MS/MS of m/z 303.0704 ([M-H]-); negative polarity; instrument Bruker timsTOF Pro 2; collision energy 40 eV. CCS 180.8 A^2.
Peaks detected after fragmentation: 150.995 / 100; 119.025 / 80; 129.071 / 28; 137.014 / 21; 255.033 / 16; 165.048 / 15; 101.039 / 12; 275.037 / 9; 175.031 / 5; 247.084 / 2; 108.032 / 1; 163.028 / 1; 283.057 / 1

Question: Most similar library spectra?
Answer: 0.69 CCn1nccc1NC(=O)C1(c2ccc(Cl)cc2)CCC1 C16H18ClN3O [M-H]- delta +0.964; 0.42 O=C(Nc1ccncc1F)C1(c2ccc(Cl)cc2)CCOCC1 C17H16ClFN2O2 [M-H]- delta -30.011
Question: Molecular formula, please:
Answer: C16H14ClFN2O
Question: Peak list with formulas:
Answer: 255.033 C14H8ClN2O-; 165.048 C10H10Cl-; 150.995 C8H4ClO-; 129.071 C10H9-; 119.025 C6H3N2O-
Question: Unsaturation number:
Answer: 10
Question: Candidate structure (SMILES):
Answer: O=C(Nc1ccncc1F)C1(c2ccc(Cl)cc2)CCC1
Question: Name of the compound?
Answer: 1-(4-chlorophenyl)-N-(3-fluoropyridin-4-yl)cyclobutane-1-carboxamide
